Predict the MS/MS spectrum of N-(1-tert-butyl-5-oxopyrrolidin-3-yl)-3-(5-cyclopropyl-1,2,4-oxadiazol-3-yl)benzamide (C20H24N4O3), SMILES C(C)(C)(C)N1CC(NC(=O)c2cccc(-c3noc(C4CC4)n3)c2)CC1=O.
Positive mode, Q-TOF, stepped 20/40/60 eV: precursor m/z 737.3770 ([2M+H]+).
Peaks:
84.045;228 C4H6NO+
84.081;33 C5H10N+
140.108;60 C8H14NO+
188.144;74
213.066;57 C12H9N2O2+
230.093;413 C12H12N3O2+
313.130;490 C16H17N4O3+
369.193;1000 C20H25N4O3+
737.378;66
CCS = 276.7
